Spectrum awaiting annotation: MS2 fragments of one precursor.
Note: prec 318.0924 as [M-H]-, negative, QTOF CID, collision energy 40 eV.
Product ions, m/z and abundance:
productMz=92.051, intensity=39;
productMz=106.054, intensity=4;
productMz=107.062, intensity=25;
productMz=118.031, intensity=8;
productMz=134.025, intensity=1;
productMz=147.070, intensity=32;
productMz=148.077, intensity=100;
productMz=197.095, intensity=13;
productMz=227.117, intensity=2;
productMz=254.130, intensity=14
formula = C15H17N3O3S
name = N-{4-[(5-methylpyridin-2-yl)sulfamoyl]phenyl}propanamide
smiles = CCC(=O)Nc1ccc(S(=O)(=O)Nc2ccc(C)cn2)cc1
